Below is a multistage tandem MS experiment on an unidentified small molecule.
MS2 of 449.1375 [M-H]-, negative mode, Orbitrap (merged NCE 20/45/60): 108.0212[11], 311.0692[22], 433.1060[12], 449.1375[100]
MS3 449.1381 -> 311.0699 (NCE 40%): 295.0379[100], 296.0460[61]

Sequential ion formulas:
C24H22ClN4O3- -(C8H10O2)-> C16H12ClN4O-
- Which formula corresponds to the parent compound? C24H23ClN4O3
- So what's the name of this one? HhAntag
- Structure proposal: COc1cc(OC)cc(C(=O)Nc2ccc(Cl)c(-c3nc4ccc(N(C)C)cc4[nH]3)c2)c1
